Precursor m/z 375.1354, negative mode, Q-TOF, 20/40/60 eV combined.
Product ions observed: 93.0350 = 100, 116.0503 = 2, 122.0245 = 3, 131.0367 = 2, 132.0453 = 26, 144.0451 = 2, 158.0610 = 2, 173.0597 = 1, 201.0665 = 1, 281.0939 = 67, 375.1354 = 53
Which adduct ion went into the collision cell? [M-H]-
Formula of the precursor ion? C22H19N2O4-
For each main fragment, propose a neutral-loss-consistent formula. 281.0939 C16H13N2O3-, 132.0453 C8H6NO-, 93.0350 C6H5O-
Which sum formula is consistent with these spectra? C22H20N2O4
Best-matching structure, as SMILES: O=C(NCCN1C(=O)Cc2ccccc21)c1occc1COc1ccccc1
